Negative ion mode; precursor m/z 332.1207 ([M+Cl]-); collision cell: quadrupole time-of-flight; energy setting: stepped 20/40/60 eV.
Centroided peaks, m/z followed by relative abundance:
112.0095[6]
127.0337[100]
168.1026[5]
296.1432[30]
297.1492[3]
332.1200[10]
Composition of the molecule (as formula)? C14H23N3O2S. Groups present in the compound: alcohol; urea; thiazole. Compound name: 3-(4,5-dimethyl-1,3-thiazol-2-yl)-1-{[1-(2-hydroxyethyl)cyclopentyl]methyl}urea. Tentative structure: Cc1nc(NC(=O)NCC2(CCO)CCCC2)sc1C.
